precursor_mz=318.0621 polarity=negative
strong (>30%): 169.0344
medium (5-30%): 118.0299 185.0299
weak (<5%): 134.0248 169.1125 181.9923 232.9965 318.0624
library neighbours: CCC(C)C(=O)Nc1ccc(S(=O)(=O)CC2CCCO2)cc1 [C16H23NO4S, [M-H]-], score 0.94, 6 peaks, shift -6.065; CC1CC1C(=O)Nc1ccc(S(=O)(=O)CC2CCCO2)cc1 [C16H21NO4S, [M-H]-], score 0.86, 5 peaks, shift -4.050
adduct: [M-H]-
formula: C13H15F2NO4S
groups: amide, sulfone, benzene ring
smiles: O=C(Nc1ccc(S(=O)(=O)CC2CCCO2)cc1)C(F)F
name: 2,2-difluoro-N-{4-[(oxolan-2-yl)methanesulfonyl]phenyl}acetamide
instrument: Bruker timsTOF Pro 2
collision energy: 40 eV
ccs: 170.5
